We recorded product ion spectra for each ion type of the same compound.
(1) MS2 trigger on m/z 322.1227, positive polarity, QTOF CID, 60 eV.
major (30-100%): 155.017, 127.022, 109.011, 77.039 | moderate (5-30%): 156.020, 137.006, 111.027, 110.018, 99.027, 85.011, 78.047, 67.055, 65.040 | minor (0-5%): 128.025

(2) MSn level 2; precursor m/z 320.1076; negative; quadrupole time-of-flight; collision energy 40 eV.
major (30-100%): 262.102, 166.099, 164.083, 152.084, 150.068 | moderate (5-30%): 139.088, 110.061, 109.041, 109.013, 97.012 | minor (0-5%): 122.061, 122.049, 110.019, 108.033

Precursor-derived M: 321.1154 from 322.1227 as [M+H]+, 321.1149 from 320.1076 as [M-H]-.
{"formula": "C15H19N3O3S", "fragments": "from the [M-H]- precursor, 262.102 C13H16N3OS-, 166.099 C8H12N3O-, 164.083 C8H10N3O-, 152.084 C7H10N3O-, 150.068 C7H8N3O-", "smiles": "Cc1noc(C2CCCN(Cc3cc(C(=O)O)sc3C)C2)n1", "name": "5-methyl-4-{[3-(3-methyl-1,2,4-oxadiazol-5-yl)piperidin-1-yl]methyl}thiophene-2-carboxylic acid"}
